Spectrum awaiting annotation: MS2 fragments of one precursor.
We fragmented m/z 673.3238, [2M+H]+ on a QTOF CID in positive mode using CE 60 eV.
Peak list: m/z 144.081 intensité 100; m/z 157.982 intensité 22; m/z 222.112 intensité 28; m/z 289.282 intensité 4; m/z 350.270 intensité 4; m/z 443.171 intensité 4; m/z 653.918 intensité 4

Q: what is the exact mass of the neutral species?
336.1586
Assignment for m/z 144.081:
C10H10N+
Which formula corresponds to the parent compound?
C19H20N4O2
Groups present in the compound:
ester; methoxy; aniline nitrogen; benzene ring
In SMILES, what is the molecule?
COC(=O)Cc1cccc(NC(C)c2cn(-c3ccccc3)nn2)c1
